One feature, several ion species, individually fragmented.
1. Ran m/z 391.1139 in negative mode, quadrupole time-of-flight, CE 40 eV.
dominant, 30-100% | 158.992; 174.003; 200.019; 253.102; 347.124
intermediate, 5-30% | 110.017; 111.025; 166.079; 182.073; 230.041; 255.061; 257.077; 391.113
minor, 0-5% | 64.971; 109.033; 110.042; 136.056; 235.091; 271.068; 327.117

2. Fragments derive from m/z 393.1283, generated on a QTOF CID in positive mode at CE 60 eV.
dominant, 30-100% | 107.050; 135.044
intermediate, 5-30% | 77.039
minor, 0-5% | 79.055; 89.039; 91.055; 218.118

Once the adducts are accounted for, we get 392.1212 from 391.1139 as [M-H]-, 392.1210 from 393.1283 as [M+H]+.
FORMULA: C19H21FN2O4S
FRAGMENTS: from the [M-H]- precursor, 347.124 C18H20FN2O2S-, 253.102 C12H17N2O2S-, 200.019 C8H7FNO2S-, 174.003 C6H5FNO2S-, 158.992 C6H4FO2S-
SMILES: O=C(O)c1ccc(CN2CCC(NS(=O)(=O)c3ccc(F)cc3)CC2)cc1
